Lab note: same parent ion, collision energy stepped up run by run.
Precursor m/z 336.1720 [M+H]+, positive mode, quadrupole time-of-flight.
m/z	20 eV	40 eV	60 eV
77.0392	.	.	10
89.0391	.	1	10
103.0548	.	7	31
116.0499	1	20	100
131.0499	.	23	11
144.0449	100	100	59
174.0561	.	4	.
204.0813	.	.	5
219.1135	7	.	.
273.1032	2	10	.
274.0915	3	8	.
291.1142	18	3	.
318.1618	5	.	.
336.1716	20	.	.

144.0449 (C9H6NO+) rules the low-energy spectrum, and 116.0499 (C8H6N+) rules the high-energy one.
Formula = C20H21N3O2
Smiles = CN(C)C(=O)c1cccc(CCNC(=O)c2ccc3cc[nH]c3c2)c1
